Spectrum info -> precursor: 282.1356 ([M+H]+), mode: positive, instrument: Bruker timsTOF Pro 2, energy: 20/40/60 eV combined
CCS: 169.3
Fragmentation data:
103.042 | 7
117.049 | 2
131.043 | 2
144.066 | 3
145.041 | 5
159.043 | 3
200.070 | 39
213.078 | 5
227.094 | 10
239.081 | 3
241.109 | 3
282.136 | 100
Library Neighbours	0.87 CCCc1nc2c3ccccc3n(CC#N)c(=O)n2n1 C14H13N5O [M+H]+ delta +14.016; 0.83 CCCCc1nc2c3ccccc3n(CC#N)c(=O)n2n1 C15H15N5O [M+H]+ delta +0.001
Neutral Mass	281.1277
Formula	C15H15N5O
Fragments	239.081 C12H9N5O+, 227.094 C12H11N4O+, 213.078 C11H9N4O+, 200.070 C10H8N4O+
Smiles	CC(C)Cc1nc2c3ccccc3n(CC#N)c(=O)n2n1
